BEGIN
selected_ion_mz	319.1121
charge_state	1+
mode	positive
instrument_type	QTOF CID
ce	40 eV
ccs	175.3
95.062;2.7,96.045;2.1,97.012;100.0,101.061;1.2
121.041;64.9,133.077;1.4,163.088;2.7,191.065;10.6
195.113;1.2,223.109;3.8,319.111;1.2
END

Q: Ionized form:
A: [M+H]+
Q: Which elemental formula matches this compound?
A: C16H18N2O3S
Q: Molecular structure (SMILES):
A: CC1OCCOC1C(=O)N(Cc1ccsc1)c1cccnc1
